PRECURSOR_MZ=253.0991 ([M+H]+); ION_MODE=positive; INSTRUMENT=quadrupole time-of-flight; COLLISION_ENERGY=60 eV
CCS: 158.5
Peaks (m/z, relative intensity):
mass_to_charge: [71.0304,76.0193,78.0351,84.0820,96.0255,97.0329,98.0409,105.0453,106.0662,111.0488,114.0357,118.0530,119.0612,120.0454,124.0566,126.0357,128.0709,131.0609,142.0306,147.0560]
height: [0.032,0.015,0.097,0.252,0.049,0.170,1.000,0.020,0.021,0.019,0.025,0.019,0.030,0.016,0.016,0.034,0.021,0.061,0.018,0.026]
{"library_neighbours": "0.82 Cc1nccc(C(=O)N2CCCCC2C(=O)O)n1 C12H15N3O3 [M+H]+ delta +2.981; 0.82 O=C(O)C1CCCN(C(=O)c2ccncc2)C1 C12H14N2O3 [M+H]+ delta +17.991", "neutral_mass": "252.0910", "candidate_formulas": "C14H17ClO2 (+0.5 ppm), C13H17O3P (+1.2 ppm), C12H13FN2O3 (+3.2 ppm), C15H12N2O2 (+7.7 ppm), C7H13F5N2O2 (+8.3 ppm); 18 CHNOPSFCl formulas within 10 ppm", "formula": "C12H13FN2O3", "precursor_ion": "C12H14FN2O3+", "smiles": "O=C(O)C1CCCCN1C(=O)c1ccncc1F"}
